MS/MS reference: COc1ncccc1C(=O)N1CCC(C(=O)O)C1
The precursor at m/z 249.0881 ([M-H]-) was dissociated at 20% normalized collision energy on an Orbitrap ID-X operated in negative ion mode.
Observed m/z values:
41.998 35 CNO-
94.029 306 C5H4NO-
108.045 49 C6H6NO-
205.097 822 C11H13N2O2-
217.061 36 C11H9N2O3-
249.087 999 C12H13N2O4-
